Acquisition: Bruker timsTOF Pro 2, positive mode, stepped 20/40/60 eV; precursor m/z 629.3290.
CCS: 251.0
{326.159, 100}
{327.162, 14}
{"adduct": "[2M+Na]+", "neutral_mass": "303.1695", "formula": "C15H21N5O2"}
